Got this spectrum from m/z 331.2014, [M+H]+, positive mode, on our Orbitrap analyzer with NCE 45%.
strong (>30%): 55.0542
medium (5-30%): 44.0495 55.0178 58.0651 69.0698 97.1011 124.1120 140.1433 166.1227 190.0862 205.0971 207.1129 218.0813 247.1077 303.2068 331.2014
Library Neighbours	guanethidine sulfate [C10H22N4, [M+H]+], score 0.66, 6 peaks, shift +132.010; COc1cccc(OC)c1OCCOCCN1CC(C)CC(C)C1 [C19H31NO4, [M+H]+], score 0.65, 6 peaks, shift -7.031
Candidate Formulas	C19H26N2O3 (-0.7 ppm), C10H28FN6O3P (-1.0 ppm), C15H30F3O2P (+1.7 ppm), C16H27FN2O4 (-4.1 ppm); 15 CHNOPSFCl formulas within 5 ppm
Formula	C19H26N2O3
Fragments	140.1433 C9H18N+, 55.0542 C4H7+, 44.0495 C2H6N+
Smiles	CCOc1ccc(N2C(=O)CC(N3CCCCC3CC)C2=O)cc1
